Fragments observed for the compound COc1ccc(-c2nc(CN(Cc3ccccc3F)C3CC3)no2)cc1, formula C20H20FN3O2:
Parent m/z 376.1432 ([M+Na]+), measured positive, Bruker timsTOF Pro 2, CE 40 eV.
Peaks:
[109.045, 100]
[178.102, 10]
Collision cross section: 189.8
